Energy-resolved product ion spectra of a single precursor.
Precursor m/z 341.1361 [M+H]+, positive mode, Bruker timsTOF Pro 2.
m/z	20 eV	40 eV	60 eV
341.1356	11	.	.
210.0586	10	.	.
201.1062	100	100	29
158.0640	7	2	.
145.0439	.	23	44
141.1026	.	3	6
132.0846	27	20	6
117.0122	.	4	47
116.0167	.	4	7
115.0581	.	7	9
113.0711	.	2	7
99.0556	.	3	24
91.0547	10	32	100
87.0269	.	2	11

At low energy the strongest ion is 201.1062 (C9H17N2OS+), but at high energy 91.0547 (C7H7+) outgrows it.
Formula: C16H24N2O2S2
Smiles: CCC1CN(C(=O)NCCS(=O)Cc2ccccc2)CCS1
